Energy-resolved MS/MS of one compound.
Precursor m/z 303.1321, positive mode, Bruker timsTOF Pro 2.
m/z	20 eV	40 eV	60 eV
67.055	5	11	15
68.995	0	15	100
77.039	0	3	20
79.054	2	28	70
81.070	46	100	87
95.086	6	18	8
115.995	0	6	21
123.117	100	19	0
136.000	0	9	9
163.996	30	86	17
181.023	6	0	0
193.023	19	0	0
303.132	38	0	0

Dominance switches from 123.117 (C9H15+) to 68.995 (CF3+) across the collision energy range.
ADDUCT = [M+H]+
FORMULA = C14H17F3N2O2
SMILES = CC(C)C1N(C(=O)c2conc2C(F)(F)F)CC12CCC2
